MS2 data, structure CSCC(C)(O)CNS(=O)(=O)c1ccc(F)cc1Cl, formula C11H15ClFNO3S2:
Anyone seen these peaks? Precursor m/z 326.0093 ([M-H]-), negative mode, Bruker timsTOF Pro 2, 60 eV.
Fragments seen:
intense [> 30 %]: m/z 77.9654 [NO2S-]
moderate [5–30 %]: m/z 207.9643 [C6H4ClFNO2S-]; 171.9865; 144.0020; 108.0258; 88.0198
faint [≤ 5 %]: m/z 128.9921 [C6H3ClF-]; 124.0190; 111.0247; 108.0308; 95.0296 [C6H4F-]; 63.9626 [O2S-]
CCS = 165.7
